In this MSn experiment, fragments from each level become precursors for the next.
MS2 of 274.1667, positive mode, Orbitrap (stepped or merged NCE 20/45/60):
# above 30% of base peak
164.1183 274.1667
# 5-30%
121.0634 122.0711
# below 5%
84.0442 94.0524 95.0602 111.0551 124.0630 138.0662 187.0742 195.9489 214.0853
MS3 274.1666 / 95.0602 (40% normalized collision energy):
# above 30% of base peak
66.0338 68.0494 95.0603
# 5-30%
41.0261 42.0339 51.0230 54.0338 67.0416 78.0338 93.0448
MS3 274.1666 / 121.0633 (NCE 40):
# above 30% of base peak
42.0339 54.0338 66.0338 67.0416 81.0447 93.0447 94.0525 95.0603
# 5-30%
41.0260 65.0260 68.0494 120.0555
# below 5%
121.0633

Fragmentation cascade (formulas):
C14H20N5O+, minus C9H13N3O gives C5H7N2+
C14H20N5O+, minus C8H13N2O gives C6H7N3+
Adduct: [M+H]+
Formula: C14H19N5O
Smiles: Cc1cc(=O)[nH]c(CNc2cc(CC(C)C)ncn2)n1
